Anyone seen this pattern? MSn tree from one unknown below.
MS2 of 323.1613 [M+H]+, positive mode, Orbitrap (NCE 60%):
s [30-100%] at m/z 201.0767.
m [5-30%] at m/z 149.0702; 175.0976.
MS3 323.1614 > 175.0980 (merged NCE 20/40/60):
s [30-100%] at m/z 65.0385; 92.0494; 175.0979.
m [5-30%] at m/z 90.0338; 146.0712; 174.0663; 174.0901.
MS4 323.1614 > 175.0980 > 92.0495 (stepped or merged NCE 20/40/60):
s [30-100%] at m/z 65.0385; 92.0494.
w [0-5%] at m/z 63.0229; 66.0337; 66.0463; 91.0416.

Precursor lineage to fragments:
C17H19N6O+ -(C8H8N2O)-> C9H11N4+ -(C3H5N3)-> C6H6N+
- Write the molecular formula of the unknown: C17H18N6O
- 2D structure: CC(C)c1ncncc1C(=O)Nc1cccc(-c2nncn2C)c1
